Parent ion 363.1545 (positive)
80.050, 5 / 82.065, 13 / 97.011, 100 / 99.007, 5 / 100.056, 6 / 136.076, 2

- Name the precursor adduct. [M+H]+
- What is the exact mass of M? 362.1464
- Which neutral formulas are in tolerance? C19H23FN2O2S (+2.2 ppm), C11H27N2O9P (+5.0 ppm), C14H18N8O4 (+5.9 ppm), C13H24Cl2N8 (-7.9 ppm); 92 CHNOPSFCl formulas within 10 ppm
- Proposed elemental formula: C19H23FN2O2S
- Peak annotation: 100.056 C5H7FN+; 97.011 C5H5S+; 82.065 C5H8N+; 80.050 C5H6N+
- Substructures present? amide; methoxy; secondary amine; benzene ring; piperidine; thiophene
- Predicted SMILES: COc1ccc(N(Cc2cccs2)C(=O)CC2CCNCC2F)cc1
- Name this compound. 2-(3-fluoropiperidin-4-yl)-N-(4-methoxyphenyl)-N-[(thiophen-2-yl)methyl]acetamide
- Instrument: Bruker timsTOF Pro 2
- CE: 60 eV
- Collision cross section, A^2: 187.5
